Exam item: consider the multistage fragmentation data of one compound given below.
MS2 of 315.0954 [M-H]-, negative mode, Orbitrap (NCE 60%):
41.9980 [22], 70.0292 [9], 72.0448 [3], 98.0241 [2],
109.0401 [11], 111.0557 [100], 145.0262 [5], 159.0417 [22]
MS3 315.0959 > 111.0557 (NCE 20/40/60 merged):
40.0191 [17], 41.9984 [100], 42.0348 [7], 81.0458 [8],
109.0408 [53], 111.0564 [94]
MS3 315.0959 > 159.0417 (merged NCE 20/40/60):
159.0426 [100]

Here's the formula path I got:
C14H14F3N2O3- -(C9H7F3O2)-> C5H7N2O-
C14H14F3N2O3- -(C6H8N2O3)-> C8H6F3-
1. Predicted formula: C14H15F3N2O3
2. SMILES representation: O=C(O)CC1C(=O)NCCN1Cc1ccccc1C(F)(F)F
